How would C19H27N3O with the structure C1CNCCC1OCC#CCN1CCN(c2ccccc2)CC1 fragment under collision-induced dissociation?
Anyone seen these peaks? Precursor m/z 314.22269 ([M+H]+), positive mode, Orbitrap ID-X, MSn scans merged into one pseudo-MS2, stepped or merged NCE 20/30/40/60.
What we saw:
strong (>30%): 84.08057 [C5H10N+] 120.08060 [C8H10N+] 152.10681 [C9H14NO+] 231.14918 [C14H19N2O+] 314.22244 [C19H28N3O+]
medium (5-30%): 55.05400 [C4H7+] 56.04925 [C3H6N+] 175.12292 [C11H15N2+]
